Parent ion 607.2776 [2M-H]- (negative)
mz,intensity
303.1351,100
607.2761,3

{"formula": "C16H20N2O4", "fragments": "303.1351 C16H19N2O4-", "rdbe": "8", "instrument": "Bruker timsTOF Pro 2", "collision_energy": "20 eV", "ccs": "251.1"}
